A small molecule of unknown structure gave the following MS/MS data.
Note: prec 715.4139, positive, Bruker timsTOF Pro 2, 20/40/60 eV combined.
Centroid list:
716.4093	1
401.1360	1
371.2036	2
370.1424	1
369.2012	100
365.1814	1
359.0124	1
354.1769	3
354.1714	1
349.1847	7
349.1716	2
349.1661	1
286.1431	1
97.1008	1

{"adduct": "[2M+Na]+", "neutral_mass": "346.2117", "precursor_ion": "C34H52N12NaO4+", "fragments": "369.2012 C17H26N6NaO2+", "formula": "C17H26N6O2", "rdbe": "8", "groups": "amide; piperidine; pyrazole", "smiles": "CCC(CC)n1ncc(C(=O)N2CCCC(c3nc(=O)[nH][nH]3)C2)c1C"}
